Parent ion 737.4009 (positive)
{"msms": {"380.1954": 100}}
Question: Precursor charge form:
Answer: [2M+Na]+
Question: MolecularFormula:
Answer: C20H27N3O3
Question: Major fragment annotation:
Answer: 380.1954 C20H27N3NaO3+
Question: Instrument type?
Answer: Bruker timsTOF Pro 2
Question: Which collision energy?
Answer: 60 eV
Question: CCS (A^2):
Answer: 248.0
